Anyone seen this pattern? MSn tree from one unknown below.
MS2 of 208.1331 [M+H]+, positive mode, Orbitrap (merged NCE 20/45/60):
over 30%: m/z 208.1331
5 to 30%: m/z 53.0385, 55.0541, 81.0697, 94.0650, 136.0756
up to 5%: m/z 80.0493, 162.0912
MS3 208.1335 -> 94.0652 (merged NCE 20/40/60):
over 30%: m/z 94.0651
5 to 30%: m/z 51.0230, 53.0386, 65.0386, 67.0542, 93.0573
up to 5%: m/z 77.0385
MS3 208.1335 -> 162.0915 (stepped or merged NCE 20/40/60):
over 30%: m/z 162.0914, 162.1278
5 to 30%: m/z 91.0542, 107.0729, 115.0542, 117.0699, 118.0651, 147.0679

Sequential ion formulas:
C12H18NO2+ -(C6H10O2)-> C6H8N+
C12H18NO2+ -(C2H6O)-> C10H12NO+
- What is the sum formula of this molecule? C12H17NO2
- Class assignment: Hydropyridines
- Which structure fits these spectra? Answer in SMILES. Cc1cc(C2CCCCC2)n(O)c(=O)c1
- Identify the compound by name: Ciclopirox
